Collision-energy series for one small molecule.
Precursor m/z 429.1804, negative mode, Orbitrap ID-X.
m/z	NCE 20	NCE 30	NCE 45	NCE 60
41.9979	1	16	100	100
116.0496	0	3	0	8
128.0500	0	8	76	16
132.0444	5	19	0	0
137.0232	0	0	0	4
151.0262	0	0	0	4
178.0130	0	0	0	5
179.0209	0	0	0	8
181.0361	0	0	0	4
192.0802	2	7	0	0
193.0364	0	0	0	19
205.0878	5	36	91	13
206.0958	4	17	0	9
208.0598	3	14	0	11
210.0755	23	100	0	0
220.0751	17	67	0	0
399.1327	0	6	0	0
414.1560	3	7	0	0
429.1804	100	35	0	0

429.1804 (C26H25N2O4-) rules the low-energy spectrum, and 41.9979 (CNO-) rules the high-energy one.
adduct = [M-H]-
fragments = 210.0755 C10H12NO4-, 208.0598 C10H10NO4-, 206.0958 C15H12N-, 193.0364 C9H7NO4-, 132.0444 C8H6NO-, 128.0500 C9H6N-, 41.9979 CNO-
formula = C26H26N2O4
smiles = COc1cc(C(=O)NCC(c2ccccc2)c2c[nH]c3ccccc23)cc(OC)c1OC
